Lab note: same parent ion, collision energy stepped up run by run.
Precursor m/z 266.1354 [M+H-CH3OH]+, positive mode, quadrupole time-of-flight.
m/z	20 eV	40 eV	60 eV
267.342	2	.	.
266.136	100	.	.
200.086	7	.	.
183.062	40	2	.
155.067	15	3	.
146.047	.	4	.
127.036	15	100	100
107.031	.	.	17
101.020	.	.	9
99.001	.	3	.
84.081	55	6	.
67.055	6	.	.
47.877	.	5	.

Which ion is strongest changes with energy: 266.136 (C15H18F2NO+) at the low end, 127.036 (C7H5F2+) at the high end.
Question: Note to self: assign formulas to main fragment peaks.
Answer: 183.062 C10H9F2O+, 155.067 C9H9F2+, 127.036 C7H5F2+, 84.081 C5H10N+
Question: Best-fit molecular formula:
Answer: C16H21F2NO2
Question: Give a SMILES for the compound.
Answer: COCC1CCC1NC(=O)CCCc1cc(F)ccc1F
